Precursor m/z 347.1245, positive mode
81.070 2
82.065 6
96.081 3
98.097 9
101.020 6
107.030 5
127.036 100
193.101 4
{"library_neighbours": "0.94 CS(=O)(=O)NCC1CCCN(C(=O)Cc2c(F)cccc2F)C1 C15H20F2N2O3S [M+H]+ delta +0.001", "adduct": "[M+H]+", "candidate_formulas": "C15H20F2N2O3S (+2.8 ppm), C11H19FN8S2 (+4.1 ppm), C15H20F6S (-5.1 ppm), C14H23Cl2F3N2 (-5.2 ppm), C10H23FN4O4S2 (+7.9 ppm); 89 CHNOPSFCl formulas within 10 ppm", "formula": "C15H20F2N2O3S", "fragments": "127.036 C7H5F2+; 98.097 C6H12N+; 82.065 C5H8N+", "groups": "amide; sulfonamide; benzene ring; piperidine; aryl fluoride", "smiles": "CS(=O)(=O)NCC1CCCN(C(=O)Cc2cc(F)ccc2F)C1", "instrument": "Bruker timsTOF Pro 2", "collision_energy": "60 eV", "ccs": "172.4"}
